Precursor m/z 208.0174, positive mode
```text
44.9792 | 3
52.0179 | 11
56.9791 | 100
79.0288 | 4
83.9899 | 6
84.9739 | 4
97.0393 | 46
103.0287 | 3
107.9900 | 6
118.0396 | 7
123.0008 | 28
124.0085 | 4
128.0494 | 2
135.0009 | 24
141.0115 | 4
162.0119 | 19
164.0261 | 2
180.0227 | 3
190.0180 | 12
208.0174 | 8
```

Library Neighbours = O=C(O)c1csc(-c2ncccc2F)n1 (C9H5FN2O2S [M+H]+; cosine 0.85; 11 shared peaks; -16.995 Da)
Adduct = [M+H]+
Formula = C8H5N3O2S
Fragments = 180.0227 C7H6N3OS+, 162.0119 C7H4N3S+, 83.9899 C3H2NS+, 79.0288 C4H3N2+
Rdbe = 8
Smiles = O=C(O)c1csc(-c2cnccn2)n1
Instrument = Orbitrap ID-X
Collision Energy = 60% (normalized)
